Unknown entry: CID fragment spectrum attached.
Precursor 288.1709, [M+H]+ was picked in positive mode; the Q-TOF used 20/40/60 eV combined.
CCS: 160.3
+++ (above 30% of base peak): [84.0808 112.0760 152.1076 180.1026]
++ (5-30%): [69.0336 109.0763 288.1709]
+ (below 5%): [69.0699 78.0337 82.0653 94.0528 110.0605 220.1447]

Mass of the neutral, [M+H]+ basis: 288.1709 - 1.0073 = 287.1636 Da
How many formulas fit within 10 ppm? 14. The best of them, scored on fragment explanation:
C7H23FN7O2P +0.5 ppm, 71%
C16H21N3O2 +0.9 ppm, 100%
C13H22FN3O3 -3.1 ppm, 99%
C14H26NO3P -4.9 ppm, 93%
C9H18FN9O +6.2 ppm, 66%
Final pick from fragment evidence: C16H21N3O2, at +0.9 ppm, RDBE 8.
The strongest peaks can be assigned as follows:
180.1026 C10H14NO2+, loss of C6H8N2
152.1076 C9H14NO+, loss of C7H8N2O
112.0760 C6H10NO+, loss of C10H12N2O
109.0763 C6H9N2+, loss of C10H13NO2
84.0808 C5H10N+, loss of C11H12N2O2; tetrahydropyridinium (piperidine type)
69.0336 C4H5O+, loss of C12H17N3O
Substructures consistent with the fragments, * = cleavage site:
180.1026 *C(=O)C1CCCN(C(=O)C2CC2)C1
152.1076 *C1CCCN(C(=O)C2CC2)C1
109.0763 *N(C)c1ccccn1
84.0808 *C1CCCN(*)C1
Answer: C16H21N3O2, CN(C(=O)C1CCCN(C(=O)C2CC2)C1)c1ccccn1
